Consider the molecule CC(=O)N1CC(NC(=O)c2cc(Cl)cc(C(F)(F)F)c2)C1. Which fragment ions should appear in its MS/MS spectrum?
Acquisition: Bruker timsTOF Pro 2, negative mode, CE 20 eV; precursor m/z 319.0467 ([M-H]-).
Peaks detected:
319.0467, 1.00; 289.0345, 0.57; 248.0092, 0.50; 178.9880, 0.63
